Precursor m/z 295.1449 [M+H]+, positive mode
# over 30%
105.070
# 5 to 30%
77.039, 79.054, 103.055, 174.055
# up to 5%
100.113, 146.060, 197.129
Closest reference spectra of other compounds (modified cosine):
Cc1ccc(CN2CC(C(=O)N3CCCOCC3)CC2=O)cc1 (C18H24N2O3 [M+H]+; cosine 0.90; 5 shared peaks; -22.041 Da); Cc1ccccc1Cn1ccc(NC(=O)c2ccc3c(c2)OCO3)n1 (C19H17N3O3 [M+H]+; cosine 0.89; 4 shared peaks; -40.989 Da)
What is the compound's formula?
C18H18N2O2
From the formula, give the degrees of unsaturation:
11
Annotated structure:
c1(C)ccc(CNC(=O)c2ccc3c(c2)CCC(=O)N3)cc1
Which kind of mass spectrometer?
Bruker timsTOF Pro 2
CE:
40 eV
CCS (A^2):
176.9
